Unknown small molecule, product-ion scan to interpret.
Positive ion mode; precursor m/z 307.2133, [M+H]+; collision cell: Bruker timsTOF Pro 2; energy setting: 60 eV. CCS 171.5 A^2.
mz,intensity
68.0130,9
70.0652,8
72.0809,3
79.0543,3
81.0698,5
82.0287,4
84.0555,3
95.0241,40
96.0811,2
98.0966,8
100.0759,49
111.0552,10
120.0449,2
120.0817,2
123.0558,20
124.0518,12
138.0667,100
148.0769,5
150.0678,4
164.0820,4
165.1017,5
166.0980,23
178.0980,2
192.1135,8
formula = C16H26N4O2
smiles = C(C1CCCN(c2cc(OCC)ncn2)C1)N1CCOCC1
